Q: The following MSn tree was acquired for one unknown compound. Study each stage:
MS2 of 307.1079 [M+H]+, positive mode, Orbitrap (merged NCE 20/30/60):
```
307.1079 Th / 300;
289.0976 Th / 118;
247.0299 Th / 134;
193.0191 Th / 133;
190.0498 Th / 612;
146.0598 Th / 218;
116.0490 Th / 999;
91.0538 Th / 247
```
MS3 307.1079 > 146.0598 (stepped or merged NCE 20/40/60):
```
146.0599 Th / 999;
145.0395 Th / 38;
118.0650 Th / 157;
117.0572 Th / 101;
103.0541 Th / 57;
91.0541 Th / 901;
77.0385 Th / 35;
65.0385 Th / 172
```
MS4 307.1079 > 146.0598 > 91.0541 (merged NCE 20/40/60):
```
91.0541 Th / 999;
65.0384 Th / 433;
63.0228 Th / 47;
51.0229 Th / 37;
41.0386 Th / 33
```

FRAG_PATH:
C18H15N2O3+ -(C9H7NO2)-> C9H8NO+ -(C2HNO)-> C7H7+
FORMULA	C18H14N2O3
SMILES	CC(=O)c1cccc(NC(=O)c2ncc(-c3ccccc3)o2)c1
